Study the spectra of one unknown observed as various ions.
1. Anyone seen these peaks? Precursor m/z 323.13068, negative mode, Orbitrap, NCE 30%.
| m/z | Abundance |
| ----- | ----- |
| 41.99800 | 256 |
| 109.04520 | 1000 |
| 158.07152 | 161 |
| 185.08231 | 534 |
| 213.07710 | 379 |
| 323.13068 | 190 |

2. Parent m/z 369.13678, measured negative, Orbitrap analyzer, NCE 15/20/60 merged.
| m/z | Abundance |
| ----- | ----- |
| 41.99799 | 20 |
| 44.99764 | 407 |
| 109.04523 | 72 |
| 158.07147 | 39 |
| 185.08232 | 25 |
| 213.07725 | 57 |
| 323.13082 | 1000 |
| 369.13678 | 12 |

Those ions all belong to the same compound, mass 324.1380 from 323.13068 as [M-H]-, 324.1386 from 369.13678 as [M+HCOO]-.
Question: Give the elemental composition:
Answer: C18H17FN4O
Question: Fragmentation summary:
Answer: from the [M+HCOO]- precursor, 323.13082 C18H16FN4O-; 213.07725 C11H9N4O-; 158.07147 C9H8N3-; 109.04523 C7H6F-
Question: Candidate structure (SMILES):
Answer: Cn1nccc1-c1cncc(CNC(=O)Cc2ccc(F)cc2)c1
